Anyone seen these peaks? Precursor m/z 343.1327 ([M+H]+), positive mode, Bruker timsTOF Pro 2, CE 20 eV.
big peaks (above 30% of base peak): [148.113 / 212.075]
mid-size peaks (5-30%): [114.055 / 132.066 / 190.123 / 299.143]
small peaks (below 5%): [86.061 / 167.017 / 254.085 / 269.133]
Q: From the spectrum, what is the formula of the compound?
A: C15H22N2O5S
Q: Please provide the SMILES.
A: CC(NC(=O)C(C)(C)C(=O)O)c1ccc(S(=O)(=O)N(C)C)cc1
